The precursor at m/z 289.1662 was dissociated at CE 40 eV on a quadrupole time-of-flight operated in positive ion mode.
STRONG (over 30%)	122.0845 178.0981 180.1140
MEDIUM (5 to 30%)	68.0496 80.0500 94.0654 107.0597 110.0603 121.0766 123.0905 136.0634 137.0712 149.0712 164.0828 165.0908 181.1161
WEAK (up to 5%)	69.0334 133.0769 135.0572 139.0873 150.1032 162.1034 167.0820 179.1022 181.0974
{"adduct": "[M+H]+", "neutral_mass": "288.1586", "precursor_ion": "C15H21N4O2+", "fragments": "180.1140 C9H14N3O+, 178.0981 C9H12N3O+, 122.0845 C7H10N2+, 121.0766 C7H9N2+, 94.0654 C6H8N+", "formula": "C15H20N4O2", "rdbe": "8", "groups": "amide, aniline nitrogen, pyridine", "smiles": "c1(C(=O)N(C)Cc2c(C)noc2C)ccnc(N(C)C)c1", "name": "N-[(3,5-dimethyl-1,2-oxazol-4-yl)methyl]-2-(dimethylamino)-N-methylpyridine-4-carboxamide"}
